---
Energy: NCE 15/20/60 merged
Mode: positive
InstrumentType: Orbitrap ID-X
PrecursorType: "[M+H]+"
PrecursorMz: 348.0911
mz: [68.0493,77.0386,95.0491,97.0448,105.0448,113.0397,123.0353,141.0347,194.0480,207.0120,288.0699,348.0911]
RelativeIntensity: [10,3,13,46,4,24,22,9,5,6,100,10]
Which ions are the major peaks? 288.0699 C12H15FNO4S+; 123.0353 C3H9NO2S+; 113.0397 C6H6FO+; 97.0448 C6H6F+; 95.0491 C6H7O+. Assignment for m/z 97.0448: C6H6F+. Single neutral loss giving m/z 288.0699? C2H4O2. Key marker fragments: 77.0386 = phenyl. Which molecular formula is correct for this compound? C14H18FNO6S. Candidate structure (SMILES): COC(=O)C1CC(OC)CN1S(=O)(=O)c1cc(F)ccc1OC.
